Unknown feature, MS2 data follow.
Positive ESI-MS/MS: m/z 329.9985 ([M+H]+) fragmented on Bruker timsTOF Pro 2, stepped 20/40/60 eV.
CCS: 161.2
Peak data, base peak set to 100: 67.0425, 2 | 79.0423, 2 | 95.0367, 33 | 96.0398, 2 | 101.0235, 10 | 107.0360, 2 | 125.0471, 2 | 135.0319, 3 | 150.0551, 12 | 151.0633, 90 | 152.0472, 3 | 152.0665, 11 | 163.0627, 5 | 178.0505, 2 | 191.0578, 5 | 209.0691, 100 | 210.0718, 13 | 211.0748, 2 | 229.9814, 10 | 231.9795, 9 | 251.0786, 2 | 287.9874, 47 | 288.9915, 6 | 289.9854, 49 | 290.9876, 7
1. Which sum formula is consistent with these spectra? C12H12BrNO5
2. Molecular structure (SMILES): CC(=O)OCC(=O)Nc1cc2c(cc1Br)OCCO2
